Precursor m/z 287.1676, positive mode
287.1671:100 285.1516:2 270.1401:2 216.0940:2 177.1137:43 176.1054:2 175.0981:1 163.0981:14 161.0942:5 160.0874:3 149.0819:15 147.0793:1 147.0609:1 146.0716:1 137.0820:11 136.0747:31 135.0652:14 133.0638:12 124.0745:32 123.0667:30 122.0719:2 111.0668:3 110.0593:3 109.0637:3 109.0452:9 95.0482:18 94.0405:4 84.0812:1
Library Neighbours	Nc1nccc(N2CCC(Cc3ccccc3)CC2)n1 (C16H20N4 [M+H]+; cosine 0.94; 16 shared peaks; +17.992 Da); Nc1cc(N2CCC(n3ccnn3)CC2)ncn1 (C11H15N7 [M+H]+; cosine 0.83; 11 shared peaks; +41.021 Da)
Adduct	[M+H]+
Neutral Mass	286.1594
Formula	C16H19FN4
Smiles	Nc1nccc(N2CCC(Cc3cccc(F)c3)CC2)n1
Instrument	Bruker timsTOF Pro 2
Collision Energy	40 eV
Ccs	175.5
